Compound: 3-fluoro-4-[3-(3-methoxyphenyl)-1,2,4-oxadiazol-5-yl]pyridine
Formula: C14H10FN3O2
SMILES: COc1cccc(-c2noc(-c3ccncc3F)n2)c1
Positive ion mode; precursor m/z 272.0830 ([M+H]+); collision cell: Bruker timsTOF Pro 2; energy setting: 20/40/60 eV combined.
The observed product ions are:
70.0221 : 5.4; 96.0249 : 4.4 [C5H3FN+]; 97.0328 : 100.0 [C5H4FN+]; 124.0197 : 5.2; 125.0274 : 8.7; 139.0307 : 20.7; 252.0768 : 4.4 [C14H10N3O2+]; 272.0834 : 33.5 [C14H11FN3O2+]
CCS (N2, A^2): 169.6
